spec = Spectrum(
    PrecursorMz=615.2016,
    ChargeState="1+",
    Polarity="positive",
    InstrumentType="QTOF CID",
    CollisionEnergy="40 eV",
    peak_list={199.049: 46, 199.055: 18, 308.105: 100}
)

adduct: [2M+H]+
formula: C17H13N3O3
fragments: 308.105 C17H14N3O3+, 199.049 C11H7N2O2+
groups: amide; phenol; benzene ring
name: N-(2-hydroxyphenyl)-3-(pyrazin-2-yloxy)benzamide
smiles: O=C(Nc1ccccc1O)c1cccc(Oc2cnccn2)c1
